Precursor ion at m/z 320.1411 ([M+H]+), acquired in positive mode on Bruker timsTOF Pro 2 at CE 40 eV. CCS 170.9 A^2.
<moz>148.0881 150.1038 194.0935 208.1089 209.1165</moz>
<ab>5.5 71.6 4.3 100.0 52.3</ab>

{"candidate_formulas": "C16H18FN3O3 (+1.9 ppm), C12H22F4NO2P (+4.4 ppm), C16H21N3O2S (-5.1 ppm); 43 CHNOPSFCl formulas within 10 ppm", "formula": "C16H18FN3O3", "smiles": "COC(=O)C1CCn2c(nnc2C(C)Oc2ccccc2F)C1", "name": "methyl 3-[1-(2-fluorophenoxy)ethyl]-5H,6H,7H,8H-[1,2,4]triazolo[4,3-a]pyridine-7-carboxylate"}
